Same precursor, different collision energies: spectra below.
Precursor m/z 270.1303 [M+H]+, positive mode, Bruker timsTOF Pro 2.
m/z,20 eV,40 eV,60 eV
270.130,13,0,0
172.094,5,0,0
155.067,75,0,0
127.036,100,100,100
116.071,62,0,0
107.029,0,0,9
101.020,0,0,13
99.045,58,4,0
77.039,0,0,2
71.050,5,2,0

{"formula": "C14H17F2NO2", "smiles": "CCC(NC(=O)C1CCOC1)c1cc(F)ccc1F", "name": "N-[1-(2,5-difluorophenyl)propyl]oxolane-3-carboxamide"}
